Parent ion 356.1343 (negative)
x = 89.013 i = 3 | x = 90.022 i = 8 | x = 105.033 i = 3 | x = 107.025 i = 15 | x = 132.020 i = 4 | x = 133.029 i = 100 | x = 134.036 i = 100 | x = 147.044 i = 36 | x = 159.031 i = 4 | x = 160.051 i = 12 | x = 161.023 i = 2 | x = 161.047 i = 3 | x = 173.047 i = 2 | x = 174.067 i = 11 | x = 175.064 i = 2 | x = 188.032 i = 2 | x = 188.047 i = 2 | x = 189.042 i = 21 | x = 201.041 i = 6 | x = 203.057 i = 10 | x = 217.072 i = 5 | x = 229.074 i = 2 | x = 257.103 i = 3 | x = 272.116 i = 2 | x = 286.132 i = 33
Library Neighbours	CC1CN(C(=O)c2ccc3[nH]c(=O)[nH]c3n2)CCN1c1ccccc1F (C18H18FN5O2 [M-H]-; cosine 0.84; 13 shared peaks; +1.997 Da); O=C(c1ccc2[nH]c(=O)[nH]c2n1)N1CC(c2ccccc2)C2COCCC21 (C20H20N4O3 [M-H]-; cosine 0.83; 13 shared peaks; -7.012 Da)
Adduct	[M-H]-
Candidate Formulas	C15H18F3N5O2 (+0.9 ppm), C12H28ClN5OS2 (-2.3 ppm), C19H26Cl2FN (-3.0 ppm), C16H27Cl2F2NO (-6.2 ppm); 64 CHNOPSFCl formulas within 10 ppm
Formula	C15H18F3N5O2
Fragments	286.132 C14H16N5O2-; 203.057 C9H7N4O2-; 201.041 C9H5N4O2-; 189.042 C8H5N4O2-; 134.036 C6H4N3O-
Name	5-[6-methyl-4-(2,2,2-trifluoroethyl)-1,4-diazepane-1-carbonyl]-1H,2H,3H-imidazo[4,5-b]pyridin-2-one
Smiles	CC1CN(CC(F)(F)F)CCN(C(=O)c2ccc3[nH]c(=O)[nH]c3n2)C1
Instrument	Bruker timsTOF Pro 2
Collision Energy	60 eV
Ccs	181.3
